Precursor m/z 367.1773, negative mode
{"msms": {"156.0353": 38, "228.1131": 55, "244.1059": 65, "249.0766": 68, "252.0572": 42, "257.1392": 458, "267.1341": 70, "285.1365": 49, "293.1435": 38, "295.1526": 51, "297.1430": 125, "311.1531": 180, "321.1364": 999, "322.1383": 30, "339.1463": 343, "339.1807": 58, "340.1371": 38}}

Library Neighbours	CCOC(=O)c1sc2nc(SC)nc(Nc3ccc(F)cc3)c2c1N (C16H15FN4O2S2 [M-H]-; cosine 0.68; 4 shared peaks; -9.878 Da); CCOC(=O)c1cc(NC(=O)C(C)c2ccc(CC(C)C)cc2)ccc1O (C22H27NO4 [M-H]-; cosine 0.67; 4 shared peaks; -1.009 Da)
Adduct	[M-H]-
Formula	C20H24N4O3
Precursor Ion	C20H23N4O3-
Fragments	339.1463 C18H19N4O3-, 321.1364 C18H17N4O2-, 311.1531 C17H19N4O2-, 257.1392 C14H17N4O-, 249.0766 C14H9N4O-
Smiles	NC(=O)c1ccc(NC(=O)c2coc(C3CCC3)n2)cc1N1CCCCC1
Instrument	Bruker timsTOF Pro 2
Collision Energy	40 eV
Ccs	215.9
